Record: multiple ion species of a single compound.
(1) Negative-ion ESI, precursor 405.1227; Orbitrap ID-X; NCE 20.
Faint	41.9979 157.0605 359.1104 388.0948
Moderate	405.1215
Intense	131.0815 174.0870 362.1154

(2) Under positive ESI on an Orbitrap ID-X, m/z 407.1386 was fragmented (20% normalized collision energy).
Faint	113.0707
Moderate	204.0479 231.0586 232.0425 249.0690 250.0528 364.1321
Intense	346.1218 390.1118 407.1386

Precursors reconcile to 406.1300 from 405.1227 as [M-H]-; 406.1313 from 407.1386 as [M+H]+.
Formula	C18H22N4O5S
Fragments	from the [M-H]- precursor, 388.0948 C18H18N3O5S-, 362.1154 C17H20N3O4S-, 174.0870 C6H12N3O3-, 157.0605 C6H9N2O3-, 131.0815 C5H11N2O2-
Smiles	COc1ccccc1-c1nc(CC(=O)NC(CCCNC(N)=O)C(=O)O)cs1
